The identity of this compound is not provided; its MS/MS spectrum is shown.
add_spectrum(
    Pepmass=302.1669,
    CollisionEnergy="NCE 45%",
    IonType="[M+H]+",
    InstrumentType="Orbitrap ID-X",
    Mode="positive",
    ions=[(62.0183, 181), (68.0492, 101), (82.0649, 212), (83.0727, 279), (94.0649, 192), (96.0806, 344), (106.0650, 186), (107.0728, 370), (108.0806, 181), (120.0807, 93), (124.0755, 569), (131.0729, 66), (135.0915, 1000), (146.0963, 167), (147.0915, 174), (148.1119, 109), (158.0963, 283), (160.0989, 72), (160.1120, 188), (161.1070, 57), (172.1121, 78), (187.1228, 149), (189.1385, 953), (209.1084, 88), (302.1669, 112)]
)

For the [M+H]+ case the neutral comes to 302.1669 - 1.0073 = 301.1596 Da.
5 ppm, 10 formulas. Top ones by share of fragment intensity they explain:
C14H21F2N3O2 -1.9 ppm, 89%
C17H20FN3O +1.9 ppm, 97%
C7H21F2N9S -4.1 ppm, 80%
Of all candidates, C17H20FN3O explains the product ions best (+1.9 ppm, RDBE 9).
Peak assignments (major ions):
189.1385 C12H17N2+, loss of C5H4FNO
160.1120 C11H14N+, loss of C6H7FN2O
158.0963 C11H12N+, loss of C6H9FN2O
135.0915 C8H11N2+, loss of C9H10FNO
107.0728 C7H9N+, loss of C10H12FN2O
96.0806 C6H10N+, loss of C11H11FN2O
94.0649 C6H8N+, loss of C11H13FN2O
83.0727 C5H9N+, loss of C12H12FN2O
82.0649 C5H8N+, loss of C12H13FN2O
Matched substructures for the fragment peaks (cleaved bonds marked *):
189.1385 *CC1CCN(Cc2cccc(C)n2)C1
107.0728 *Cc1cccc(C)n1
96.0806 *CC1CCN(C*)C1
94.0649 *c1cccc(C)n1
Hence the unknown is Cc1cccc(CN2CCC(COc3ccc(F)cn3)C2)n1, corresponding to C17H20FN3O.
